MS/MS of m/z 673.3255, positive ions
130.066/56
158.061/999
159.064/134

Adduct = [2M+H]+
Neutral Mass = 336.1586
Formula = C19H20N4O2
Fragments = 158.061 C10H8NO+, 130.066 C9H8N+
Smiles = Cn1ccc2c(C(=O)N3CCCC3c3noc(C4CC4)n3)cccc21
Instrument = Bruker timsTOF Pro 2
Collision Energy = 60 eV
Ccs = 253.3
